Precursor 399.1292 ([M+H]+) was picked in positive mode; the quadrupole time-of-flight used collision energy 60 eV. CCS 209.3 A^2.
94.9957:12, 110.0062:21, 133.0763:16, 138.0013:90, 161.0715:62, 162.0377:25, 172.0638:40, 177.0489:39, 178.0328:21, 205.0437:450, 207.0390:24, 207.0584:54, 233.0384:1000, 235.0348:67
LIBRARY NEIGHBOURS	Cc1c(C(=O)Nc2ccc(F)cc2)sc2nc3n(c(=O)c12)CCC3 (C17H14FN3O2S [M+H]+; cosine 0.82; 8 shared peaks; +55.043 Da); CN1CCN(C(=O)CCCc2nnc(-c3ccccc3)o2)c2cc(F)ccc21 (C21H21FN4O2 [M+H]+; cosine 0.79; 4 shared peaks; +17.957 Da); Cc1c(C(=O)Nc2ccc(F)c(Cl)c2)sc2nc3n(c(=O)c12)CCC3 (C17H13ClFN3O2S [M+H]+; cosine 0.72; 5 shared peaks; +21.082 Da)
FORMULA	C20H19FN4O2S
FRAGMENTS	207.0584 C10H11N2OS+
SMILES	Cc1c(C(=O)Nc2ccc3c(c2F)CCNC3)sc2nc3n(c(=O)c12)CCC3
